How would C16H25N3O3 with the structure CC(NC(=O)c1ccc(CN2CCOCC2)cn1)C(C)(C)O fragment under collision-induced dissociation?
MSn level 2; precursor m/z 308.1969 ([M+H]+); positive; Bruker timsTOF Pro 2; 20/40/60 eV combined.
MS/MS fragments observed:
m/z	Int.
92.0498	14
100.0761	100
120.0448	14
137.0715	33
177.1028	17
205.1342	39
222.1244	22
290.1871	89
CCS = 182.3
